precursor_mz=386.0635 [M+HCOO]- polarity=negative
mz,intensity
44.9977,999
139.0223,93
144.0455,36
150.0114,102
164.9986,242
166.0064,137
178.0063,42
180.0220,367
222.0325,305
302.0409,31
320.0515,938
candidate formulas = C16H17ClFNO2S (+0.1 ppm), C7H19ClF2N5O2PS (-0.2 ppm), C15H17FNO3PS (+0.6 ppm), C8H12F5N3O6 (+2.0 ppm), C10H12N7O5P (+4.5 ppm); 48 CHNOPSFCl formulas within 5 ppm
formula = C16H17ClFNO2S
fragments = 320.0515 C16H15ClNO2S-; 222.0325 C11H9ClNO2-; 180.0220 C9H7ClNO-
smiles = CC(O)(CNC(=O)Cc1c(F)cccc1Cl)Cc1ccsc1
instrument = Orbitrap ID-X, MSn scans merged into one pseudo-MS2
collision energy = stepped or merged NCE 15/20/40/60
